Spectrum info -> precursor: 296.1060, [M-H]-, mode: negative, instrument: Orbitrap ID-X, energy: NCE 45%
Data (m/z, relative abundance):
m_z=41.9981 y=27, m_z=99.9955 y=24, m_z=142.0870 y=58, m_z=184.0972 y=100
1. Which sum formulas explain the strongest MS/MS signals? 184.0972 C9H14NO3-, 142.0870 C7H12NO2-
2. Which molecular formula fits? C15H20ClNO3
3. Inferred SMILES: C1CN(CC(O)c2cccc(Cl)c2)CCC1CC(=O)O
